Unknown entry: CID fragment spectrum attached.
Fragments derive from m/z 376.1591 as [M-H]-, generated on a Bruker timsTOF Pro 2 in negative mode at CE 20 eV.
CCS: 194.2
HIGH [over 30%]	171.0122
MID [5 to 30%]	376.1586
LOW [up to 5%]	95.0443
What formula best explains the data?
C20H27NO4S
Known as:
N-(adamantan-1-yl)-2-(4-methanesulfonylphenoxy)propanamide
Canonical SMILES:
CC(Oc1ccc(S(C)(=O)=O)cc1)C(=O)NC12CC3CC(CC(C3)C1)C2
